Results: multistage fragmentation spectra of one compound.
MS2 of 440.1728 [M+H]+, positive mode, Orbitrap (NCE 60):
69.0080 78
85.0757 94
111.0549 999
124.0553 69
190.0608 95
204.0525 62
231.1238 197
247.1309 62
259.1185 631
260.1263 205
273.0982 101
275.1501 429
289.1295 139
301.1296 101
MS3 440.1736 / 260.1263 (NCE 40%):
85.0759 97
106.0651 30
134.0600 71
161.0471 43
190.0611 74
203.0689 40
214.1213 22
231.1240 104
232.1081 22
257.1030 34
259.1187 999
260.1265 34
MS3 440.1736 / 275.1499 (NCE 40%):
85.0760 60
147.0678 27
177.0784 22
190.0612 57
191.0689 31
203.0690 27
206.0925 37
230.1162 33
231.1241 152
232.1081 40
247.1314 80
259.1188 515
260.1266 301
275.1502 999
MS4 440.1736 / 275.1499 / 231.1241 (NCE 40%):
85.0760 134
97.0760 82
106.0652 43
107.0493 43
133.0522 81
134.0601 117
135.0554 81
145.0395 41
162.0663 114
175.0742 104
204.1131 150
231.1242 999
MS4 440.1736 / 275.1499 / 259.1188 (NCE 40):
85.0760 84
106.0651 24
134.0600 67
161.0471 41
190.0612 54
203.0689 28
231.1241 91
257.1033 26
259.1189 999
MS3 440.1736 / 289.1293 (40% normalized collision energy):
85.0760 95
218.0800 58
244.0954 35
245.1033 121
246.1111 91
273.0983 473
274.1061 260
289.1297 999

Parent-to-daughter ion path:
C22H23FN5O4+, minus C9H7FNO2 gives C13H16N4O2+
C22H23FN5O4+, minus C8H4FNO2 gives C14H19N4O2+, minus C2H4O gives C12H15N4O+
C22H23FN5O4+, minus C8H4FNO2 gives C14H19N4O2+, minus CH4 gives C13H15N4O2+
C22H23FN5O4+, minus C8H6FNO gives C14H17N4O3+
Formula: C22H22FN5O4
Smiles: CCCc1nc2c3cc(OC)c(OC)cc3n(CC(=O)Nc3ccc(F)cc3)c(=O)n2n1
